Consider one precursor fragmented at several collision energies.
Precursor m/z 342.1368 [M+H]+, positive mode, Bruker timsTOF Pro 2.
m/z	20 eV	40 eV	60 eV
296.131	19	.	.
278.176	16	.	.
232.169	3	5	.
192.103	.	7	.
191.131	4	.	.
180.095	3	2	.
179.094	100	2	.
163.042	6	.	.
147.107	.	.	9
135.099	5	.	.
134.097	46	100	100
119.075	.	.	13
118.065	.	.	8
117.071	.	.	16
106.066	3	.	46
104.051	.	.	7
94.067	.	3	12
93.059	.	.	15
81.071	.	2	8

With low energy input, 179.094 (C10H13NO2+) is the prominent product ion; with high energy input, 134.097 (C9H12N+) is.
What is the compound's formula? C16H23NO5S. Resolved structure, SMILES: C1CCC(CS(=O)(=O)Nc2ccc(C(C)(C)C(=O)O)cc2)OC1.
